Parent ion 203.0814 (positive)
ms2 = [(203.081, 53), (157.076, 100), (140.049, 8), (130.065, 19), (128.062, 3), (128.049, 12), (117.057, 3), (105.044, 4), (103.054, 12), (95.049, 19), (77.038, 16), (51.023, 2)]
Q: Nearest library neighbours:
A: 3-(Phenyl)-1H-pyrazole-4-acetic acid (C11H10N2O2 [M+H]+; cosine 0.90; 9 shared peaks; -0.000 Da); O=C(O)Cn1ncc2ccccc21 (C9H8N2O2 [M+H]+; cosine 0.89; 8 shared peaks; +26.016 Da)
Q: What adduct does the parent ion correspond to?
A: [M+H]+
Q: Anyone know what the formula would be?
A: C11H10N2O2
Q: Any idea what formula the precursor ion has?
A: C11H11N2O2+
Q: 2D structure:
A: c1ccc(-c2ccn(CC(=O)O)n2)cc1
Q: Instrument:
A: Orbitrap ID-X
Q: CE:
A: merged NCE 20/30/60
